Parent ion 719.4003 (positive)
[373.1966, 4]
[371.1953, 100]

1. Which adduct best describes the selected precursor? [2M+Na]+
2. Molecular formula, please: C19H28N2O4
3. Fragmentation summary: 371.1953 C19H28N2NaO4+
4. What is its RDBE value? 7
5. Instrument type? Bruker timsTOF Pro 2
6. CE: 40 eV
7. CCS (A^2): 268.2
